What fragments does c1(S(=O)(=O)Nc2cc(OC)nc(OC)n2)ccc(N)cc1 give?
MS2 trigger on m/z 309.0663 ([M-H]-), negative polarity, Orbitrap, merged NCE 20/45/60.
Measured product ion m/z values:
309.065 100
230.080 3
229.072 3
195.022 4
174.066 3
154.061 5
139.038 4
131.061 4
122.035 8
92.025 3
66.009 28
65.014 7
